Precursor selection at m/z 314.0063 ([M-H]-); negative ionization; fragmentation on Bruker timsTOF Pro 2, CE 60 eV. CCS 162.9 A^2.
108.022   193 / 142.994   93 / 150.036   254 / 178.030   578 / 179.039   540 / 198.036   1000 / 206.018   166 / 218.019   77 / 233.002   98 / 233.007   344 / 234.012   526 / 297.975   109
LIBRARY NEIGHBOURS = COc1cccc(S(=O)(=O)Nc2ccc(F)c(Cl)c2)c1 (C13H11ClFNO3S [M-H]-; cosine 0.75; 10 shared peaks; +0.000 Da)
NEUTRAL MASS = 315.0132
FORMULA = C13H11ClFNO3S
PRECURSOR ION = C13H10ClFNO3S-
FRAGMENTS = 297.975 C12H6ClFNO3S-, 233.007 C12H6FO2S-
SMILES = COc1ccccc1S(=O)(=O)Nc1ccc(F)c(Cl)c1
